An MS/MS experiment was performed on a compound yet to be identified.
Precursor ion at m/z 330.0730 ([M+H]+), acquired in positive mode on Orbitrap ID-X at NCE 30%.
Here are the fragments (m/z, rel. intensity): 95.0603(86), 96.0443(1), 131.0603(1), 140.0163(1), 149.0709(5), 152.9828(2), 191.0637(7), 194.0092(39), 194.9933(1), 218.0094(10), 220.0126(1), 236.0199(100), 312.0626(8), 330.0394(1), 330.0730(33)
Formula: C16H15N3OS2
Smiles: Cc1nc(-c2cccs2)c(CCC(=O)Nc2ccccn2)s1
